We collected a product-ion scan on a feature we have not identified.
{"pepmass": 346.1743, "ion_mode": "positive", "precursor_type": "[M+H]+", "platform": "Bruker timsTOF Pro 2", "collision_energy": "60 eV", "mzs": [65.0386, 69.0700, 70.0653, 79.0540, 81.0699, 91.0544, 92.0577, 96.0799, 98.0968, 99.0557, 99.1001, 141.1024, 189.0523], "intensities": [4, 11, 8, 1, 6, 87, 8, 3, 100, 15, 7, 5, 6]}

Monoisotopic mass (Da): 345.1664. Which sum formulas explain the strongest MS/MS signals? 99.0557 C4H7N2O+; 98.0968 C6H12N+; 91.0544 C7H7+. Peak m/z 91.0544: C7H7+. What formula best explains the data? C16H22F3N3O2. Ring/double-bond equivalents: 6. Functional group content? secondary amine; urea; benzene ring; piperidine; trifluoromethyl. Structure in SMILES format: CC1CC(NC(=O)NCc2ccccc2OCC(F)(F)F)CCN1.
